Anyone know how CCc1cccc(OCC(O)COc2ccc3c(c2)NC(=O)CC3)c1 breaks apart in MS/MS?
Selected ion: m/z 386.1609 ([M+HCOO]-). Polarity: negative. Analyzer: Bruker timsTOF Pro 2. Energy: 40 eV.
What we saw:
120.045 9 C7H6NO-
121.065 22 C8H9O-
133.053 3
161.048 6 C9H7NO2-
162.056 100 C9H8NO2-
174.056 5 C10H8NO2-
218.082 6 C12H12NO3-
